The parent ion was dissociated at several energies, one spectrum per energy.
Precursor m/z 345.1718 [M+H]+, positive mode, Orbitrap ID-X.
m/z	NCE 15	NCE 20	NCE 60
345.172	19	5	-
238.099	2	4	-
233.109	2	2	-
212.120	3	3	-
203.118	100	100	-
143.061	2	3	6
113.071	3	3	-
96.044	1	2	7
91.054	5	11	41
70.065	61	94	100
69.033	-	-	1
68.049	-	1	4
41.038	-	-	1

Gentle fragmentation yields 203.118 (C12H15N2O+) as the main ion, while stronger fragmentation makes 70.065 (C4H8N+) the main ion.
formula	C18H21FN4O2
smiles	CCc1ncnc(OC2CCN(C(=O)NCc3ccccc3)C2)c1F
